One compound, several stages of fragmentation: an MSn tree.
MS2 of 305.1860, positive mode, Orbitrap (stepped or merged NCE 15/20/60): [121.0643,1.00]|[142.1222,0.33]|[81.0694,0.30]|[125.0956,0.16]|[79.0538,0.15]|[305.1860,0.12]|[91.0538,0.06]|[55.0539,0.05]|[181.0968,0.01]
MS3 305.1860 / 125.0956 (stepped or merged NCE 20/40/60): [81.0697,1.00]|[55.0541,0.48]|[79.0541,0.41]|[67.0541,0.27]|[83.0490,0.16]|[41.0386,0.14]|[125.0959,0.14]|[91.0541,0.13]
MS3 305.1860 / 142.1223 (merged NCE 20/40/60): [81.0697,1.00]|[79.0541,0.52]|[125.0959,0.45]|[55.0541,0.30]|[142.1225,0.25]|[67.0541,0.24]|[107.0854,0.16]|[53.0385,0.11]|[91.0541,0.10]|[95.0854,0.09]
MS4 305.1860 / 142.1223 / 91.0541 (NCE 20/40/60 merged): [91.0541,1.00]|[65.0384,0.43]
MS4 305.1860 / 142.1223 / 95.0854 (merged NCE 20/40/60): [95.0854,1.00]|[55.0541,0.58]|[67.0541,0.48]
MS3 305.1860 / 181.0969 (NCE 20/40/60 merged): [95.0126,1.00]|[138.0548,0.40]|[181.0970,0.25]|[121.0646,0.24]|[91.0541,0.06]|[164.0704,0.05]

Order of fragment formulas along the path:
C17H25N2O3+, minus C9H12N2O2 gives C8H13O+
C17H25N2O3+, minus C9H9NO2 gives C8H16NO+, minus CH9NO gives C7H7+
C17H25N2O3+, minus C9H9NO2 gives C8H16NO+, minus CH5NO gives C7H11+
C17H25N2O3+, minus C8H12O gives C9H13N2O2+
Question: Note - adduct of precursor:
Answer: [M+H]+
Question: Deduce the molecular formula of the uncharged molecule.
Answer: C17H24N2O3
Question: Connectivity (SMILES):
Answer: COc1ccc(CNC(=O)NC2CCC23CCOCC3)cc1
